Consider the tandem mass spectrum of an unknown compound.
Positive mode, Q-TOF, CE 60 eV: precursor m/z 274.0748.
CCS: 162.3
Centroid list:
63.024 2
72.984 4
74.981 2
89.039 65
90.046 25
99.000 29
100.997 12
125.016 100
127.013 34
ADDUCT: [M+H]+
PRECURSOR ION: C14H13ClN3O+
FRAGMENTS: 125.016 C7H6Cl+; 90.046 C7H6+; 89.039 C7H5+
FORMULA: C14H12ClN3O
RDBE: 10
GROUPS: nitrile, benzene ring, aryl chloride
SMILES: Cc1nn(Cc2ccc(Cl)cc2)c(=O)c(C#N)c1C
